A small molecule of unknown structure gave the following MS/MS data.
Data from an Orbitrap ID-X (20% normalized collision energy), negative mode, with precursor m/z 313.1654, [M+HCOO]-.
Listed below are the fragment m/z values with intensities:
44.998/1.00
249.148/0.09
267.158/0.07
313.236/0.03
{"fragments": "249.148 C15H21O3-", "formula": "C15H24O4", "class": "Organoheterocyclic compounds > Oxepanes", "groups": "alcohol; epoxide", "smiles": "C=C(C)C1CC(O)C(C)C12CC(O)C1(C)OC1C2O"}
